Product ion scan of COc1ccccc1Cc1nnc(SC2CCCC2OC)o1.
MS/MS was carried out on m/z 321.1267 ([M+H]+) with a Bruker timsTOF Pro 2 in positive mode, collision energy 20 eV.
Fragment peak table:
peak 67.055 11 <C5H7+>
peak 99.081 100 <C6H11O+>
peak 121.065 2 <C8H9O+>
peak 223.054 8 <C10H11N2O2S+>
peak 289.101 4 <C15H17N2O2S+>
peak 321.127 17 <C16H21N2O3S+>
